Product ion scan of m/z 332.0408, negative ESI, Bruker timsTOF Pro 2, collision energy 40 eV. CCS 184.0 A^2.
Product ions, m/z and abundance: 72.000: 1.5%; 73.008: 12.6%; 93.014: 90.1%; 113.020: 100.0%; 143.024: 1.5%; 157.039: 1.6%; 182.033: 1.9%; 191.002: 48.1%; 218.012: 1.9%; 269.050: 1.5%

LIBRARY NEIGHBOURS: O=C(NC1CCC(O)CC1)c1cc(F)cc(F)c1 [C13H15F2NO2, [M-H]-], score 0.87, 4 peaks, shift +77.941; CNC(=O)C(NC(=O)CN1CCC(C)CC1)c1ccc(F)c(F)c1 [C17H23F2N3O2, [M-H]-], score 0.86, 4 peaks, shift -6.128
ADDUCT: [M-H]-
FORMULA: C16H10ClF2N3O
FRAGMENTS: 113.020 C6H3F2-; 93.014 C6H2F-; 73.008 C6H-
SMILES: O=C(Nc1ccc(Cl)cc1-n1cccn1)c1cc(F)cc(F)c1
